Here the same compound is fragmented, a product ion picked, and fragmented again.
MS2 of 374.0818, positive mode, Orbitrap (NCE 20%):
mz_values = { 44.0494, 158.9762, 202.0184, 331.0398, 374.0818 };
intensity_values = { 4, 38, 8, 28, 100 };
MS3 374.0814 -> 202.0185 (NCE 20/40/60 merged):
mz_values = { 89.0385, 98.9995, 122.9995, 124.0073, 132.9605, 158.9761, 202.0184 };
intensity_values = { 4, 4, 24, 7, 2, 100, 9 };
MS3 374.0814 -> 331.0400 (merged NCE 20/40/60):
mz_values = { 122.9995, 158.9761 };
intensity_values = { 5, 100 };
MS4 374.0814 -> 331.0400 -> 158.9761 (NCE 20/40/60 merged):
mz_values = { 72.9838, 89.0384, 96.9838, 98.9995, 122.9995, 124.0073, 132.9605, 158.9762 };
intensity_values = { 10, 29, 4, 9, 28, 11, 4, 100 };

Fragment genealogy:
C19H18Cl2N3O+ -(C2H5N)-> C17H13Cl2N2O+ -(C10H8N2O)-> C7H5Cl2+
adduct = [M+H]+
formula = C19H17Cl2N3O
smiles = CN1CC(c2nc3ccccc3n2Cc2ccc(Cl)c(Cl)c2)CC1=O
